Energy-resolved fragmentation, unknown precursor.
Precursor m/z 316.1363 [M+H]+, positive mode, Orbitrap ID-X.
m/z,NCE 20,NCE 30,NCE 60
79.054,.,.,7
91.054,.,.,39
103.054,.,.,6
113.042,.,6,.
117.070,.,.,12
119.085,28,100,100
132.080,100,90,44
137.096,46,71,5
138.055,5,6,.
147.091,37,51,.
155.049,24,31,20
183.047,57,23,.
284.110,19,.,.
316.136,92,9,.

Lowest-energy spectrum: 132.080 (C9H10N+) on top. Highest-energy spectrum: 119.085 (C9H11+) on top.
1. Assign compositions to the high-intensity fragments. 284.110 C17H18NOS+, 183.047 C9H11O2S+, 132.080 C9H10N+, 119.085 C9H11+, 117.070 C9H9+, 91.054 C7H7+
2. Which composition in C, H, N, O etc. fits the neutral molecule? C18H21NO2S
3. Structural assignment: Cc1ccc(S(=O)(=O)N2CCc3ccccc3C2)c(C)c1C
